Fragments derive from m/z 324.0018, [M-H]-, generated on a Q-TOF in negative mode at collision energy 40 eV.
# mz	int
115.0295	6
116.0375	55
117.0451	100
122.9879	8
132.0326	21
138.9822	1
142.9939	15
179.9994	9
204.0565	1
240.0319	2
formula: C13H9ClFN3O2S
groups: aniline nitrogen, sulfonamide, benzene ring, pyridine, aryl fluoride, aryl chloride
smiles: O=S(=O)(Nc1ccc(Cl)cc1F)c1c[nH]c2ncccc12
